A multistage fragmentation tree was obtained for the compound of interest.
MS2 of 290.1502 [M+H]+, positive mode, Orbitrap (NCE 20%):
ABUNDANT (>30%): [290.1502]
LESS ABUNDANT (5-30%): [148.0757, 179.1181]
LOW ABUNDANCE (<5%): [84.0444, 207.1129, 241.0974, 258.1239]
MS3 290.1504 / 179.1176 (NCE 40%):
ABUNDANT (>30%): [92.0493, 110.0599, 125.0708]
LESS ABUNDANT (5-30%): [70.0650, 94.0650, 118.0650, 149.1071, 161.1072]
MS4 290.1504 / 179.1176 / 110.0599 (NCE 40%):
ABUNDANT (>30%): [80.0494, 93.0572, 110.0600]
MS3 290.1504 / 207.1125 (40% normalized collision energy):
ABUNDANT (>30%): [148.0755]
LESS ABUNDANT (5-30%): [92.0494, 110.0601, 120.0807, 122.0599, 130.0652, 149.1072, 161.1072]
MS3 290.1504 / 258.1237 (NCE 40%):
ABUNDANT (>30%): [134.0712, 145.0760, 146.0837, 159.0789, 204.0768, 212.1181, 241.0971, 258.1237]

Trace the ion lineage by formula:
C15H20N3O3+, minus C5H5NO2 gives C10H15N2O+, minus C4H7N gives C6H8NO+
C15H20N3O3+, minus C4H5NO gives C11H15N2O2+
C15H20N3O3+, minus CH4O gives C14H16N3O2+
1. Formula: C15H19N3O3
2. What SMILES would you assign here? CN(C(=O)C1CCC(=O)N1)C1CCOC1c1cccnc1
